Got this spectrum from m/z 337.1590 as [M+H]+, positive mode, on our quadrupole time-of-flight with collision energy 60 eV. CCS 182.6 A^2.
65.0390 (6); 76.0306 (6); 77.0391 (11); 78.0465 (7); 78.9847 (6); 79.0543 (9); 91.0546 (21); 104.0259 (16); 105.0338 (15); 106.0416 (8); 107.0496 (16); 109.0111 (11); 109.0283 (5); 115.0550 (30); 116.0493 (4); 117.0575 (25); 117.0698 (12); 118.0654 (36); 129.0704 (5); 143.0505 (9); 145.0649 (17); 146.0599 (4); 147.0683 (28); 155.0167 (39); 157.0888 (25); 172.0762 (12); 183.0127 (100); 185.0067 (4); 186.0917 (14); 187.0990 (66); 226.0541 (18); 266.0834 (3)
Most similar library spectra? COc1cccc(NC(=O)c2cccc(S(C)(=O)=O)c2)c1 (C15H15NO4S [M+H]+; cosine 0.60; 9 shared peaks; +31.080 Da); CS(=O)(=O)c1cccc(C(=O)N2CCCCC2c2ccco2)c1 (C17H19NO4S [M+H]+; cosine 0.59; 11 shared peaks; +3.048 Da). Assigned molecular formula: C17H24N2O3S. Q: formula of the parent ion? C17H25N2O3S+. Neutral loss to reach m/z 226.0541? C7H13N. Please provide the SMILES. N(C)(CCN(C(=O)c1cccc(S(C)(=O)=O)c1)C1CC1)C1CC1.
